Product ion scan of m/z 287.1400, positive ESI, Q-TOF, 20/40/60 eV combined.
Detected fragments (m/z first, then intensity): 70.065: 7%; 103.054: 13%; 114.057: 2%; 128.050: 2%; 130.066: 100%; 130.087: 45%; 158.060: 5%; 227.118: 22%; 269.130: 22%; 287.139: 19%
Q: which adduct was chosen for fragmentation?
[M+H]+
Deduce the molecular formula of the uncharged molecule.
C16H18N2O3
Translate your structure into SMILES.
O=C(O)CC1CCCN1C(=O)Cc1c[nH]c2ccccc12
Assigned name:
2-{1-[2-(1H-indol-3-yl)acetyl]pyrrolidin-2-yl}acetic acid
